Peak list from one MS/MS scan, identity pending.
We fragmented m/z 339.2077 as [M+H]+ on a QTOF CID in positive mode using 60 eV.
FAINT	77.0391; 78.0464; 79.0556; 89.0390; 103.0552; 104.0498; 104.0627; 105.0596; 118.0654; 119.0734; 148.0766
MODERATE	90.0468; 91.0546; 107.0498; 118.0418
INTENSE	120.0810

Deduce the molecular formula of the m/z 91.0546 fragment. C7H7+. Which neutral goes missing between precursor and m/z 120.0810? C13H17NO2. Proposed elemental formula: C21H26N2O2. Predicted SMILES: CNC(=O)c1ccc(CN2CC(c3ccccc3)OCC2(C)C)cc1.
